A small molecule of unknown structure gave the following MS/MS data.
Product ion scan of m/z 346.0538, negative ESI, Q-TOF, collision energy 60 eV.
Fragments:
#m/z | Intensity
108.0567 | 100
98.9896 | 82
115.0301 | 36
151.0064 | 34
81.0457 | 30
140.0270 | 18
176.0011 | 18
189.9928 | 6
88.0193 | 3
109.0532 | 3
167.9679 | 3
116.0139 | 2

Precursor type [M-H]-; M(neutral) = 346.0538 + 1.0073 = 347.0611 Da.
Mass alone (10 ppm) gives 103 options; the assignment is C15H14ClN5OS, error +0.9 ppm, RDBE 11.
Given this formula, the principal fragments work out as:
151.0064 C7H4ClN2-, loss of C8H9N3OS
115.0301 C7H3N2-, loss of C8H10ClN3OS
108.0567 C5H6N3-, loss of C10H7ClN2OS
88.0193 C6H2N-, loss of C9H11ClN4OS
Formula C15H14ClN5OS - structure C=CCn1cnnc1SC(C)C(=O)Nc1ccc(C#N)c(Cl)c1.
